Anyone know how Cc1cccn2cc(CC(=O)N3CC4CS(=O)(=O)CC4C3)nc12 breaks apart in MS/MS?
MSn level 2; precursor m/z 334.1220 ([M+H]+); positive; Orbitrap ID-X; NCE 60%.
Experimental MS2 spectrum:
strong (>30%): 145.076
medium (5-30%): 119.060 173.071
